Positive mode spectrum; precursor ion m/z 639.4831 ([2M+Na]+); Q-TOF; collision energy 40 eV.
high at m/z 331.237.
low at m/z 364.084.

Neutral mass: 308.2464. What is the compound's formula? C18H32N2O2.
